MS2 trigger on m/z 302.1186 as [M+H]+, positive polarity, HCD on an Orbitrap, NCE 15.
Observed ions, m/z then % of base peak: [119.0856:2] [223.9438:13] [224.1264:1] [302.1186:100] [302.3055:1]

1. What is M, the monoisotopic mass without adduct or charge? 301.1114
2. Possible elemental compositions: C17H16FNO3 (-0.3 ppm), C8H18F2N5O3P (-0.7 ppm), C10H16FN7OS (-2.6 ppm), C12H20ClN5S (-4.9 ppm); 22 CHNOPSFCl formulas within 5 ppm
3. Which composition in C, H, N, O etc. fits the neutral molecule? C17H16FNO3
4. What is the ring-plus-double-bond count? 10
5. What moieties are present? ketone; benzene ring; pyridine; aryl fluoride
6. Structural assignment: c1(-n2c3c(c(O)cc2=O)C(=O)CC(C)(C)C3)ccc(F)cc1
